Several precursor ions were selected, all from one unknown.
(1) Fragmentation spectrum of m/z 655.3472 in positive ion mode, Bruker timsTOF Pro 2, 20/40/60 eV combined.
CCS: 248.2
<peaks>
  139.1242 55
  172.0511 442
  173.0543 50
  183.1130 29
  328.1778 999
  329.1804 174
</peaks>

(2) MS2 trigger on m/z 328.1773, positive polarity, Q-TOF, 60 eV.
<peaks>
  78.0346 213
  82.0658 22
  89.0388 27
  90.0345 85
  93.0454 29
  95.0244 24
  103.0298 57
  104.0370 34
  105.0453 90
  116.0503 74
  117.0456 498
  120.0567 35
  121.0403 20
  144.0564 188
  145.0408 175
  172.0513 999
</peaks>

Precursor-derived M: 327.1700 from 655.3472 as [2M+H]+; 327.1700 from 328.1773 as [M+H]+.
Q: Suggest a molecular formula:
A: C17H21N5O2
Q: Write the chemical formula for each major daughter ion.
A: from the [M+H]+ precursor, 172.0513 C9H6N3O+; 145.0408 C8H5N2O+; 144.0564 C8H6N3+; 117.0456 C7H5N2+; 78.0346 C5H4N+
Q: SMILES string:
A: CNC(=O)CC1CCN(C(=O)c2cnn(-c3cccnc3)c2)CC1
Q: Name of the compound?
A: N-methyl-2-{1-[1-(pyridin-3-yl)-1H-pyrazole-4-carbonyl]piperidin-4-yl}acetamide
